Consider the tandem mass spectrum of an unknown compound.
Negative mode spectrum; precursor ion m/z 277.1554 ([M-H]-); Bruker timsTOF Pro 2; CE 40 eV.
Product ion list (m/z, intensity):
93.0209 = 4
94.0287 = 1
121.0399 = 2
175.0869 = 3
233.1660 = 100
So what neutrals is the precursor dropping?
CO2 (carbon dioxide) to 233.1660
What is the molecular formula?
C15H22N2O3
Output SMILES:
C1CN(C(=O)c2c[nH]c(C(=O)O)c2)CCC1C(C)(C)C
Which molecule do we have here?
4-(4-tert-butylpiperidine-1-carbonyl)-1H-pyrrole-2-carboxylic acid
